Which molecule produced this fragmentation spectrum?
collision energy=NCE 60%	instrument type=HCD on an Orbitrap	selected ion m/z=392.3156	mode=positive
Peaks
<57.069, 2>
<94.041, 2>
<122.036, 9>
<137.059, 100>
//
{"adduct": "[M+H]+", "neutral_mass": "391.3086", "fragments": "137.059 C8H9O2+, 122.036 C7H6O2+", "diagnostic_ions": "57.069 = butyl cation", "formula": "C24H41NO3", "class": "Benzenoids > Phenols", "smiles": "C(CCCCC)CCCCCCCCCC(=O)NCc1ccc(O)c(OC)c1", "name": "Palvanil"}
